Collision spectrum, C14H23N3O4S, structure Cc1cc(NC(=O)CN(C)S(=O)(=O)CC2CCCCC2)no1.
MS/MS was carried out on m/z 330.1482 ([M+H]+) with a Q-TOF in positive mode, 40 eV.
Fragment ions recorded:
69.070 : 9 C5H9+
72.044 : 2 C3H6NO+
85.040 : 3 C3H5N2O+
92.017 : 2 C2H6NOS+
95.086 : 24 C7H11+
97.101 : 67 C7H13+
98.072 : 6
99.055 : 100 C4H7N2O+
111.056 : 5 C5H7N2O+
126.067 : 7 C5H8N3O+
139.051 : 5 C6H7N2O2+
140.144 : 4
170.093 : 3 C7H12N3O2+
CCS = 179.9
